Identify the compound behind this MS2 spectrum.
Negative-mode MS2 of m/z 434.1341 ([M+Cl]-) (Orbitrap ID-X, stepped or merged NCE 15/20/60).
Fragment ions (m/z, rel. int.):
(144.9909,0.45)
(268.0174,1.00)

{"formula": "C23H23F2NO3", "smiles": "c1(CNCCO)ccc(OCc2ccc(F)cc2)c(OCc2ccc(F)cc2)c1", "name": "2-((3,4-Bis((4-fluorobenzyl)oxy)benzyl)amino)ethan-1-ol"}
